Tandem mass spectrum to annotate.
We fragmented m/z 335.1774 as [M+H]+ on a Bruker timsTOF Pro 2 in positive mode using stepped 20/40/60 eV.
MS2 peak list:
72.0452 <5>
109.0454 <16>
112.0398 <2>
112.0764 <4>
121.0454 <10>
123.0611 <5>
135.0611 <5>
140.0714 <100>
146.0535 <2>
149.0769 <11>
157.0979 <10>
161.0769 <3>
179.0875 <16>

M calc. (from [M+H]+): 335.1774 - 1.0073 = 334.1701 Da
Taking C18H23FN2O3 from the 40 candidates at 10 ppm (+2.6 ppm error, RDBE 8).
Observed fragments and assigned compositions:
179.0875 C11H12FO+, loss of C7H12N2O2
157.0979 C7H13N2O2+, loss of C11H11FO
149.0769 C10H10F+, loss of C8H14N2O3
135.0611 C9H8F+, loss of C9H16N2O3
121.0454 C8H6F+, loss of C10H18N2O3
109.0454 C7H6F+, loss of C11H18N2O3; fluorobenzyl
72.0452 C3H6NO+, loss of C15H18FNO2
Answer: C18H23FN2O3, CN(C)C(=O)C1CC1C(=O)NC1(c2ccc(F)cc2)CCOCC1
